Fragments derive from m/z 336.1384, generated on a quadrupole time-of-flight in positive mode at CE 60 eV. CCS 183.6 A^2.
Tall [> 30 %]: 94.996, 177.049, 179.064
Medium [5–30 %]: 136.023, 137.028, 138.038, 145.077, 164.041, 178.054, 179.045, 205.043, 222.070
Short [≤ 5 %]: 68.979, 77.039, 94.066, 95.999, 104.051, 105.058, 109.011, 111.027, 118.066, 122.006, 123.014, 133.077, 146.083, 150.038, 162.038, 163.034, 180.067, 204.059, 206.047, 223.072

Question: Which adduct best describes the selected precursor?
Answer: [M+H]+
Question: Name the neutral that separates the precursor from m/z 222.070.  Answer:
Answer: C6H10O2
Question: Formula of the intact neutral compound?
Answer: C16H21N3O3S
Question: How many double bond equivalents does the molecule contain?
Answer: 8
Question: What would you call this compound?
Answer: 2-methyl-2-({2,4,5-trimethylthieno[2,3-d]pyrimidin-6-yl}formamido)pentanoic acid
Question: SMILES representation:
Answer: CCCC(C)(NC(=O)c1sc2nc(C)nc(C)c2c1C)C(=O)O
